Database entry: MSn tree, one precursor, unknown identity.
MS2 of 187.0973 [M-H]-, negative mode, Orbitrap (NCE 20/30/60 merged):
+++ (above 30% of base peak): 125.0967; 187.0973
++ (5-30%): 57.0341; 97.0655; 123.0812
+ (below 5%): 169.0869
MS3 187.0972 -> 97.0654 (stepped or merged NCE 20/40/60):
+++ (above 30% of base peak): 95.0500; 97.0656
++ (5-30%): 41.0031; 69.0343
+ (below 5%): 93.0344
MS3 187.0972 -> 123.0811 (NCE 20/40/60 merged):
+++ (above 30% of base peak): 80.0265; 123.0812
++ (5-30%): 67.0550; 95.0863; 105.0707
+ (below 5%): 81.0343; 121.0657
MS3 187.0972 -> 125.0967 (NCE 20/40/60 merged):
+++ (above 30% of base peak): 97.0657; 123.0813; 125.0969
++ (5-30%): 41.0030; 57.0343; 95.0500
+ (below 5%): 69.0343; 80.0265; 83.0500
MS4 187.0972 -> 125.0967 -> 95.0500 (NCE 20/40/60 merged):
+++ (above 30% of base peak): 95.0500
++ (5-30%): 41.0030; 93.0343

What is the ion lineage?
C9H15O4- -(C3H6O3)-> C6H9O-
C9H15O4- -(CH4O3)-> C8H11O-
C9H15O4- -(CH2O3)-> C8H13O- -(C2H6)-> C6H7O-
formula	C9H16O4
np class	Fatty acids > Fatty Acids and Conjugates > Dicarboxylic acids
name	azelaic acid
smiles	OC(=O)CCCCCCCC(=O)O
